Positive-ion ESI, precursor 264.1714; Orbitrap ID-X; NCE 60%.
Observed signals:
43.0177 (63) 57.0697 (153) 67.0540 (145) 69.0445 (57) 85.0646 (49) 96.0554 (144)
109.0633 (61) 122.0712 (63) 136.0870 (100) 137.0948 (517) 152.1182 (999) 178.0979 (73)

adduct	[M+H]+
neutral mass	263.1634
precursor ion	C14H22N3O2+
formula	C14H21N3O2
groups	amide; pyrimidine
smiles	CC(C)(C)c1ncc(NC(=O)C2CCOCC2)cn1
